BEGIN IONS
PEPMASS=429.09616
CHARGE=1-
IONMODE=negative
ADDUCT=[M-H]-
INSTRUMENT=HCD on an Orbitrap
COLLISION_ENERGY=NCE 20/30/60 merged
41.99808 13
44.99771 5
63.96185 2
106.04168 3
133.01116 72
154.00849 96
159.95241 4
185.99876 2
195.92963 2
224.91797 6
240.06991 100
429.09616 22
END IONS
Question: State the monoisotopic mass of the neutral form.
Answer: 430.1021
Question: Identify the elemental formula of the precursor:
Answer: C21H21N2O4S2-
Question: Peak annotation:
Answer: 240.06991 C11H14NO3S-; 154.00849 C7H6O2S-; 133.01116 C8H5S-
Question: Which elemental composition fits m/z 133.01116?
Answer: C8H5S-
Question: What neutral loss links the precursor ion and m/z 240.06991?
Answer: C10H7NOS
Question: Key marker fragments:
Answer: 41.99808 = cyanate
Question: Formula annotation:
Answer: C21H22N2O4S2
Question: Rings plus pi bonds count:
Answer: 12
Question: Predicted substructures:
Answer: amide; sulfonamide; benzene ring; morpholine; thiophene
Question: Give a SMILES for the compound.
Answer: O=C(NCCc1ccc(S(=O)(=O)N2CCOCC2)cc1)c1cc2ccccc2s1
